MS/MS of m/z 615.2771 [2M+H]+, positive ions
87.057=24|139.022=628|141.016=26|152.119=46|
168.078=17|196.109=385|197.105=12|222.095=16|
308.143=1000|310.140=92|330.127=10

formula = C15H21N3O2S
fragments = 196.109 C9H14N3O2+, 152.119 C8H14N3+, 139.022 C7H7OS+
smiles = CCc1ccc(C(=O)N2CCC(N3CCNC3=O)CC2)s1
instrument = Bruker timsTOF Pro 2
collision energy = stepped 20/40/60 eV
ccs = 241.1
